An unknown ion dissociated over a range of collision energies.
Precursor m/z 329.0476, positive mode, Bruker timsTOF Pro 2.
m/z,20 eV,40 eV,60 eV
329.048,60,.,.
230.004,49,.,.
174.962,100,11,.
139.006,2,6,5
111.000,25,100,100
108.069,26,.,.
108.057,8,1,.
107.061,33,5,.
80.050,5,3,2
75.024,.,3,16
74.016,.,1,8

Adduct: [M+H]+
Fragments: 230.004 C9H9ClNO2S+, 174.962 C6H4ClO2S+, 108.069 C6H8N2+, 75.024 C6H3+
Formula: C12H13ClN4O3S
Smiles: n1nn(C2CN(S(=O)(=O)c3cccc(Cl)c3)C2)cc1CO
